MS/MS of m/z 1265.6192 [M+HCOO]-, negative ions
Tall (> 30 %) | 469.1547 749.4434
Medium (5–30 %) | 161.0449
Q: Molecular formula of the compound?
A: C59H96O26
Q: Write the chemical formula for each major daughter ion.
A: 469.1547 C18H29O14-, 161.0449 C6H9O5-
Q: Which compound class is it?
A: Terpene glycosides
Q: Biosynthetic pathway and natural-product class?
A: Terpenoids > Triterpenoids
Q: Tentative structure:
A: C=C(C)C1CCC2(C(=O)OC3OC(COC4OC(CO)C(OC5OC(C)C(O)C(O)C5O)C(O)C4O)C(O)C(O)C3O)CCC3(C)C(CCC4C5(C)CCC(OC6OCC(O)C(O)C6OC6OC(C)C(O)C(O)C6O)C(C)(CO)C5CCC43C)C12
Q: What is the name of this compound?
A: Anemoside B4
Q: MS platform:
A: Orbitrap ID-X
Q: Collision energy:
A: stepped or merged NCE 15/20/60
